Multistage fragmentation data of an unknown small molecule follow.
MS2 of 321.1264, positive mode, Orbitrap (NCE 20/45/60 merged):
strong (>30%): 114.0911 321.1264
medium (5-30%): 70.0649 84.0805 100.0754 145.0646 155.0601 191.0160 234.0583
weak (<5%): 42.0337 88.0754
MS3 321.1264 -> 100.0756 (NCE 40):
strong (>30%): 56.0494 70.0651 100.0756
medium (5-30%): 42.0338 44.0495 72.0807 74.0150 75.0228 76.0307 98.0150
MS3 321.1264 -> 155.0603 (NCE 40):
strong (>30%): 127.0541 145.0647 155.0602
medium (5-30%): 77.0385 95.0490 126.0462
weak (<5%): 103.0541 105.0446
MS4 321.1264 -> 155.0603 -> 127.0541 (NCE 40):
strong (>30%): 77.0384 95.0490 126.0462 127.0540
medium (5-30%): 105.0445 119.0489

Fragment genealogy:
C16H21N2O3S+ -(C11H11NO2S)-> C5H10NO+
{"adduct": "[M+H]+", "formula": "C16H20N2O3S", "smiles": "O=S(=O)(NCCN1CCOCC1)c1ccc2ccccc2c1"}
